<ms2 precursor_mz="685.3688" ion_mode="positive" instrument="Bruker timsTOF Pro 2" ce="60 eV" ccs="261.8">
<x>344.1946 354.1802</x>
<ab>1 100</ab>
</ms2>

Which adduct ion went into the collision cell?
[2M+Na]+
Neutral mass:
331.1896
Which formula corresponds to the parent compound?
C18H25N3O3
